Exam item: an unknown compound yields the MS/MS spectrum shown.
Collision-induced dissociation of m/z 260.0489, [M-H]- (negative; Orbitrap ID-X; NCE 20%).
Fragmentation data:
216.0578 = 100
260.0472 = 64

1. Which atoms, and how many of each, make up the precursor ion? C14H11ClNO2-
2. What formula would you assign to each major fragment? 216.0578 C13H11ClN-
3. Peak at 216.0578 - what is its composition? C13H11ClN-
4. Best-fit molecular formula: C14H12ClNO2
5. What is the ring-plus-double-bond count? 9
6. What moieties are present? carboxylic acid; aniline nitrogen; benzene ring; aryl chloride
7. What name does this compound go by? tolfenamic acid
8. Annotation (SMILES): Cc1c(Cl)cccc1Nc1ccccc1C(=O)O
